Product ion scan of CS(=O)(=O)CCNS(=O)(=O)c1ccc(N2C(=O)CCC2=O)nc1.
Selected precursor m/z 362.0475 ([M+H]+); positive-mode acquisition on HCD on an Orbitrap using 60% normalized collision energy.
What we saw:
54.0336 0.09 C3H4N+;
55.0176 0.38 C3H3O+;
67.0175 0.24 C4H3O+;
82.0284 0.23 C4H4NO+;
92.0490 0.19;
100.0389 0.11 C4H6NO2+;
119.0600 0.14 C7H7N2+;
120.0440 0.35;
147.0549 1.00 C8H7N2O+;
157.0062 0.23 C5H5N2O2S+;
162.0784 0.12;
163.0737 0.12;
175.0499 0.59 C9H7N2O2+;
185.9886 0.12 C3H8NO4S2+;
190.0733 0.10;
193.0604 0.10
